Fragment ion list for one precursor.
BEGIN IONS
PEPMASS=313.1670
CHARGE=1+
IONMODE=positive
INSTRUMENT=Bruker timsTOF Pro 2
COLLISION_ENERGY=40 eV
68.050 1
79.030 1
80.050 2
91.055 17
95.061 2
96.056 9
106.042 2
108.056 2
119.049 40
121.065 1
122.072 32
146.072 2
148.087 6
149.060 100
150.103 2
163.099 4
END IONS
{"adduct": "[M+H]+", "formula": "C17H20N4O2", "groups": "ester; methoxy; tertiary amine; aniline nitrogen; benzene ring; piperazine; pyrimidine", "smiles": "c1c(CN2CCN(c3ncccn3)CC2)cccc1C(=O)OC"}
